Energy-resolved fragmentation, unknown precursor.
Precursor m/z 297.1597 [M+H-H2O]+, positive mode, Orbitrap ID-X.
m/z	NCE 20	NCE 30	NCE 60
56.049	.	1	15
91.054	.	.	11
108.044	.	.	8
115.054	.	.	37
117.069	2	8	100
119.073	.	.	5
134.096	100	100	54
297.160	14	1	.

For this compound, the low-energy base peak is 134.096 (C9H12N+) and the high-energy base peak is 117.069 (C9H9+).
Formula: C18H22N2O3
Smiles: CCOc1ccc(NC(=O)NCC(C)(O)c2ccccc2)cc1
